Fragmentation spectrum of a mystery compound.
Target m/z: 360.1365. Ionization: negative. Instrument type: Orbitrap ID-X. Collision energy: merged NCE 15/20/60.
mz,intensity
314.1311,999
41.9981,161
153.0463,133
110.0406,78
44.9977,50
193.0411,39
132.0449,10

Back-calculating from [M+HCOO]-, 360.1365 - 44.9982 yields a neutral mass of 315.1383 Da.
We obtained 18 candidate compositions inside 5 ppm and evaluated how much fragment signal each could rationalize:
C17H18FN3O2 0.0 ppm, 100%
C8H20F2N7O2P -0.4 ppm, 100%
C10H18FN9S -2.2 ppm, 91%
C20H17N3O +3.6 ppm, 95%
Tie-break: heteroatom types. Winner C17H18FN3O2 (0.0 ppm, RDBE 10); runner-up C8H20F2N7O2P needs more element kinds.
Taking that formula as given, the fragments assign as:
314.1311 C17H17FN3O2-, loss of formic acid from the adduct (CH2O2)
110.0406 C6H5FN-, loss of C12H14N2O4
41.9981 CNO-, loss of C17H19FN2O3; cyanate
Cleaved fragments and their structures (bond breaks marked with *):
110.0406 *Nc1ccc(F)c(*)c1
The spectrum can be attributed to 5-{2-[ethyl(phenyl)amino]acetamido}-2-fluorobenzamide, C17H18FN3O2, CCN(CC(=O)Nc1ccc(F)c(C(N)=O)c1)c1ccccc1.
